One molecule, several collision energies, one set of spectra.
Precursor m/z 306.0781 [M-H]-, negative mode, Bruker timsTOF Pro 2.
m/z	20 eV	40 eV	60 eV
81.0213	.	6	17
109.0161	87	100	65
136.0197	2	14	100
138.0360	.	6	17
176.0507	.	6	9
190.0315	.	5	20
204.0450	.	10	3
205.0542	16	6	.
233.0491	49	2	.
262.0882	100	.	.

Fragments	262.0882 C14H13FNO3-, 233.0491 C12H8FNO3-, 138.0360 C7H5FNO-
Formula	C15H14FNO5
Smiles	CCOc1ccc(CNC(=O)c2ccc(C(=O)O)o2)cc1F
